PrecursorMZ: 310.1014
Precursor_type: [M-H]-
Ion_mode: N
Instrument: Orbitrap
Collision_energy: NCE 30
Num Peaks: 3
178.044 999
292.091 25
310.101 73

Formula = C17H17N3OS
Smiles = Cc1sc(-c2ccn[nH]2)cc1NC(=O)CCc1ccccc1
Name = N-[2-METHYL-5-(1H-PYRAZOL-5-YL)THIOPHEN-3-YL]-3-PHENYLPROPANAMIDE
